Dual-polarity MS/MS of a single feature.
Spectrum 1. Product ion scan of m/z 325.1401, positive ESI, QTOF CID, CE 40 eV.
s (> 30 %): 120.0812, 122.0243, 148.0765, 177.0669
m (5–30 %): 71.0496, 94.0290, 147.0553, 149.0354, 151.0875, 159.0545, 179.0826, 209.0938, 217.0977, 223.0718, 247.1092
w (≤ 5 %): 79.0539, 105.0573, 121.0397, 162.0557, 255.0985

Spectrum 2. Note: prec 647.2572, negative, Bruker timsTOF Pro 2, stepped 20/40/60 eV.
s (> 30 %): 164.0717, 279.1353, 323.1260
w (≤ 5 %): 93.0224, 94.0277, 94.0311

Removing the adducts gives 324.1328 from 325.1401 as [M+H]+; 324.1322 from 647.2572 as [2M-H]-.
Q: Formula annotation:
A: C15H20N2O6
Q: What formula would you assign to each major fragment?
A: from the [M+H]+ precursor, 223.0718 C10H11N2O4+, 177.0669 C9H9N2O2+, 148.0765 C9H10NO+, 122.0243 C6H4NO2+, 120.0812 C8H10N+
Q: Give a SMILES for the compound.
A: COCCC(NC(=O)c1ccnc(OC2CCOC2)c1)C(=O)O
